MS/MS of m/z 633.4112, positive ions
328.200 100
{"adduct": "[2M+Na]+", "formula": "C17H27N3O2", "instrument": "Bruker timsTOF Pro 2", "collision_energy": "20 eV", "ccs": "259.6"}
